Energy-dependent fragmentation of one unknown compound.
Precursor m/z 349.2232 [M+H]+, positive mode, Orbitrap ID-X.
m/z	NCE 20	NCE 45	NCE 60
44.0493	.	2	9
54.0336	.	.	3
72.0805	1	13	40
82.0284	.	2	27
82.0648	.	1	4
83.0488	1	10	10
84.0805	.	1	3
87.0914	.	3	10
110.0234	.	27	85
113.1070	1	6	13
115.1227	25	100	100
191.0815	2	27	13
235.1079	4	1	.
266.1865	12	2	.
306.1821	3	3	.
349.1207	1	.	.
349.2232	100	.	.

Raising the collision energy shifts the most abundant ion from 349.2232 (C18H29N4O3+) to 115.1227 (C6H15N2+).
1. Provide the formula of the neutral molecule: C18H28N4O3
2. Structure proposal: CCN1CCN(C(=O)CC2CCN(C(=O)c3ocnc3C)CC2)CC1
